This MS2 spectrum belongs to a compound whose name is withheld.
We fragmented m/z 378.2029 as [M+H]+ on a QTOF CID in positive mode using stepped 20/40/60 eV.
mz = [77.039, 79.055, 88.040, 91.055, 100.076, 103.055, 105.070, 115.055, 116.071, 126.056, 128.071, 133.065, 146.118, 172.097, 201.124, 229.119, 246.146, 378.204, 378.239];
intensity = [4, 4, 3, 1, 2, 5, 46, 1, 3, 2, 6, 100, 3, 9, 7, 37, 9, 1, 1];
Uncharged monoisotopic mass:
377.1951
What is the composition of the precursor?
C19H28N3O5+
What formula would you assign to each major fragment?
229.119 C10H17N2O4+; 133.065 C9H9O+; 105.070 C8H9+
The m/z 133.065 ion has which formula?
C9H9O+
Going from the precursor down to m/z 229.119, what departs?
C9H11NO
Anything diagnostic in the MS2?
77.039 = phenyl
What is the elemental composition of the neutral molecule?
C19H27N3O5
Hydrogen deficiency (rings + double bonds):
8
List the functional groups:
amide, urea, benzene ring, morpholine
Translate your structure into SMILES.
CCOCC1CN(C(=O)NCC(=O)NC2CCOc3ccccc32)CCO1
Chemical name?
N-(3,4-dihydro-2H-1-benzopyran-4-yl)-2-{[2-(ethoxymethyl)morpholine-4-carbonyl]amino}acetamide
